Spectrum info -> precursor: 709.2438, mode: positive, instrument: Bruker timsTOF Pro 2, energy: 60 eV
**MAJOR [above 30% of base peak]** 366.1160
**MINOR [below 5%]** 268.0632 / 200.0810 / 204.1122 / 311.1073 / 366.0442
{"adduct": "[2M+Na]+", "formula": "C14H16F3N5O2", "smiles": "Cn1cc(OC2CCCC2NC(=O)c2[nH]ncc2C(F)(F)F)cn1"}
